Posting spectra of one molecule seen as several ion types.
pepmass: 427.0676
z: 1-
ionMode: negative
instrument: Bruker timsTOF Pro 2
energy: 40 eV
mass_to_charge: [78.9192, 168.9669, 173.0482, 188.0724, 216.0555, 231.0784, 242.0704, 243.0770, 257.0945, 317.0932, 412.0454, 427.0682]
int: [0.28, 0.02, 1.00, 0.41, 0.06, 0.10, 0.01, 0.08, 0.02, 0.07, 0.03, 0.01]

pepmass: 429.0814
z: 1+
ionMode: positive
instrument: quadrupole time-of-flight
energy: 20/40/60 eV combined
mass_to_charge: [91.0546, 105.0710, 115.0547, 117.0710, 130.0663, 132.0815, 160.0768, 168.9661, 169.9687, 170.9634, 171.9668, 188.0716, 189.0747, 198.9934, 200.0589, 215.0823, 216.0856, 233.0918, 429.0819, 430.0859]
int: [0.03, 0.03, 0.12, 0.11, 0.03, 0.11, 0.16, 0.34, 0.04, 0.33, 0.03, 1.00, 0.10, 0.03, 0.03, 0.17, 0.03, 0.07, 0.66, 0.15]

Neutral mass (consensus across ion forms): 428.0749 from 427.0676 as [M-H]-, 428.0741 from 429.0814 as [M+H]+
{"formula": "C21H21BrN2O3", "fragments": "from the [M-H]- precursor, 243.0770 C13H11N2O3-, 231.0784 C12H11N2O3-, 188.0724 C11H10NO2-, 173.0482 C10H7NO2-, 78.9192 Br-", "smiles": "COc1cccc2c(=O)c(C)c(C(=O)NC(C)Cc3ccccc3Br)[nH]c12"}
